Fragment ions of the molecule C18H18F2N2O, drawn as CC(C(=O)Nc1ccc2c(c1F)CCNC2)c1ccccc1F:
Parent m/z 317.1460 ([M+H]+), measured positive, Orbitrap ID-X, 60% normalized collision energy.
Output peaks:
91.0538(63)  95.0487(39)  103.0538(542)  118.0647(72)  123.0600(1000)  132.0678(118)  138.0710(321)  147.0913(47)
